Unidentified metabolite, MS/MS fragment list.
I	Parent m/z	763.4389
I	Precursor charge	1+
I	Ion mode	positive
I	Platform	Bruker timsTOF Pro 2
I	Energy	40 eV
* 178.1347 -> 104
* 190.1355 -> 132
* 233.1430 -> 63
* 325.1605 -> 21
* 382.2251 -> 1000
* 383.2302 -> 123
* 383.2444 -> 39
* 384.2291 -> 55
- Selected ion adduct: [2M+H]+
- Empirical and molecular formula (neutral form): C21H27N5O2
- Structure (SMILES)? CN1CCN(c2ccc(CNC(=O)NC3c4ccccc4CC3O)cn2)CC1
